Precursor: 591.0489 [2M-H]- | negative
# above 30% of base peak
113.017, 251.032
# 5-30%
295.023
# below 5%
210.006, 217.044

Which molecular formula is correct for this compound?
C12H12N2O3S2
Main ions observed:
251.032 C11H11N2OS2-; 113.017 C4H5N2S-
Proposed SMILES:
CC(C(=O)NCc1nc(C(=O)O)cs1)c1cccs1
Which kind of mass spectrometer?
Bruker timsTOF Pro 2
Collision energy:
40 eV
Collision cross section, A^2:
229.6
